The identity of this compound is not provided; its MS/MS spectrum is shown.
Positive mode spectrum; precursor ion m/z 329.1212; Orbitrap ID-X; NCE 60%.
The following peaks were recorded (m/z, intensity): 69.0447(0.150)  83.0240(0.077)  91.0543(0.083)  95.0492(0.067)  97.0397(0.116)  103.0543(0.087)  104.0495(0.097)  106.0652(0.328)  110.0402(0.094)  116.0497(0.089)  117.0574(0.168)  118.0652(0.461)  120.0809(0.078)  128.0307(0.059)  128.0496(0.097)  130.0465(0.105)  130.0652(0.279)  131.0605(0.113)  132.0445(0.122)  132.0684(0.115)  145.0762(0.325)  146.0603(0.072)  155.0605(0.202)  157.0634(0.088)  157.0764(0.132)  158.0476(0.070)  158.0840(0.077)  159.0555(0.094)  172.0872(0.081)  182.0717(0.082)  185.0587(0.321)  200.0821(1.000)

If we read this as [M+H]+, the neutral should be 329.1212 - 1.0073 = 328.1139 Da.
Of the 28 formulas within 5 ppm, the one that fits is C17H14F2N4O (+1.1 ppm, RDBE 12).
Taking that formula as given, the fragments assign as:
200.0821 C11H10N3O+, loss of C6H5F2N
185.0587 C10H7N3O+, loss of C7H8F2N
157.0764 C10H9N2+, loss of C7H6F2N2O
155.0605 C10H7N2+, loss of C7H8F2N2O
145.0762 C9H9N2+, loss of C8H6F2N2O
Fragment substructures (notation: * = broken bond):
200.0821 *C(=O)Nc1cnn(C)c1-c1ccccc1
185.0587 *C(=O)Nc1cnn(*)c1-c1ccccc1
157.0764 *c1cnn(C)c1-c1ccccc1
155.0605 *c1cnn(C)c1-c1ccccc1
In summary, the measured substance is Cn1ncc(NC(=O)Nc2ccc(F)cc2F)c1-c1ccccc1, of composition C17H14F2N4O.
